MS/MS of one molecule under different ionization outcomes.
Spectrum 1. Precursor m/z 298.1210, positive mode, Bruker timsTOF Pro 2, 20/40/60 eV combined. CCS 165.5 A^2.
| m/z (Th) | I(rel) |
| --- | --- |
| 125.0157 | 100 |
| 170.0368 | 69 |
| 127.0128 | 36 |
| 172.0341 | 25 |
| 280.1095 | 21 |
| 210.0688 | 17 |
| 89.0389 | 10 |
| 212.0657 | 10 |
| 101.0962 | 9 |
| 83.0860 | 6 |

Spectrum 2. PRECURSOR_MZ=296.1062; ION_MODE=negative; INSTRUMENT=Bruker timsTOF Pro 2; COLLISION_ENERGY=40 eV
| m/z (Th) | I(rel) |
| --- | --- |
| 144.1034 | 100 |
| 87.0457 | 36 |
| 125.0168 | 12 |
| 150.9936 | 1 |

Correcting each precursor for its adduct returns 297.1137 from 298.1210 as [M+H]+; 297.1135 from 296.1062 as [M-H]-.
formula	C15H20ClNO3
fragments	from the [M-H]- precursor, 144.1034 C7H14NO2-, 125.0168 C7H6Cl-, 87.0457 C4H7O2-
smiles	CC(C)(NC(=O)Cc1cccc(Cl)c1)C(C)(C)C(=O)O
